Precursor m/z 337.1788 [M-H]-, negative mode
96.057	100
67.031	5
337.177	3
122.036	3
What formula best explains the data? C18H22N6O
Write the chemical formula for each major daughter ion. 96.057 C4H6N3-; 67.031 C3H3N2-
Seeing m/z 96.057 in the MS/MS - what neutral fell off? C14H15N3O
What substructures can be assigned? urea, benzene ring, imidazole, pyrazole
Can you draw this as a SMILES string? O=C(NCc1cc[nH]n1)NCc1nccn1CCCc1ccccc1
MS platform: Bruker timsTOF Pro 2
Energy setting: 20/40/60 eV combined
CCS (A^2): 181.6
